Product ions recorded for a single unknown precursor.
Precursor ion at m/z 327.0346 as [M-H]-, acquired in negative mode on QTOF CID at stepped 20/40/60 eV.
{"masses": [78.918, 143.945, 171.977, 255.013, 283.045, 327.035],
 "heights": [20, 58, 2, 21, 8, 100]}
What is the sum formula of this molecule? C13H17BrN2O3. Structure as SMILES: CCn1cc(Br)cc1C(=O)N1CCC(C(=O)O)CC1. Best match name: 1-(4-bromo-1-ethyl-1H-pyrrole-2-carbonyl)piperidine-4-carboxylic acid.
